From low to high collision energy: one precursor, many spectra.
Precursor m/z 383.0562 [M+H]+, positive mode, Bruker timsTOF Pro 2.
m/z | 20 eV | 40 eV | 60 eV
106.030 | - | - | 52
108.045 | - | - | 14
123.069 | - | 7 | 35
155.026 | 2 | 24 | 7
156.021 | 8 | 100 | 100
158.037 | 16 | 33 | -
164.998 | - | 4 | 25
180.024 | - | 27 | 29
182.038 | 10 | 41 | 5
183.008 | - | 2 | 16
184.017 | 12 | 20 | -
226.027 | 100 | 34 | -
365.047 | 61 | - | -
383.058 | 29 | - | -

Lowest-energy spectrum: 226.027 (C10H9ClNO3+) on top. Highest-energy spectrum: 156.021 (C7H7ClNO+) on top.
{"fragments": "365.047 C17H15Cl2N2O3+; 226.027 C10H9ClNO3+; 182.038 C9H9ClNO+; 180.024 C9H7ClNO+; 158.037 C7H9ClNO+; 156.021 C7H7ClNO+; 108.045 C6H6NO+; 106.030 C6H4NO+", "formula": "C17H16Cl2N2O4", "smiles": "COc1ccc(NC(=O)CC(=O)Nc2ccc(OC)c(Cl)c2)cc1Cl"}
